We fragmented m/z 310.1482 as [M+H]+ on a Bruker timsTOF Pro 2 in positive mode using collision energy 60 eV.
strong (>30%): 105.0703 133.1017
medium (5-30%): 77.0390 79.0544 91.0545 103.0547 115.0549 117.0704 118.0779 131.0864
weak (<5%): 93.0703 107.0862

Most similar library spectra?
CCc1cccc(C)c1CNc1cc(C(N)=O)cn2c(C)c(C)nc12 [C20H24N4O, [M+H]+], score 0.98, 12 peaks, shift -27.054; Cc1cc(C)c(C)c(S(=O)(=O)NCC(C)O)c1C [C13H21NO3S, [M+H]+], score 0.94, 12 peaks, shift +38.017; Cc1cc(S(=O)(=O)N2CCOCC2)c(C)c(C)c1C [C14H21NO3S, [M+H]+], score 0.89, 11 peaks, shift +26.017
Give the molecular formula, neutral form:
C16H23NO3S
Major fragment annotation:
133.1017 C10H13+, 105.0703 C8H9+, 91.0545 C7H7+
Resolved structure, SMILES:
Cc1cc(C)c(CC(=O)NC2CCS(=O)(=O)C2C)c(C)c1
